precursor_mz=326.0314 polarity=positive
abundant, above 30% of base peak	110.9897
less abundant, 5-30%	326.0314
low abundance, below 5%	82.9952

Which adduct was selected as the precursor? [M+H]+. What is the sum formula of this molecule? C14H12FNO3S2. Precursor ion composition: C14H13FNO3S2+. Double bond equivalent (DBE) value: 9. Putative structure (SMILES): O=C(c1ccsc1)N1CC(S(=O)(=O)c2ccc(F)cc2)C1. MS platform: Orbitrap ID-X. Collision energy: NCE 20/30/60 merged.
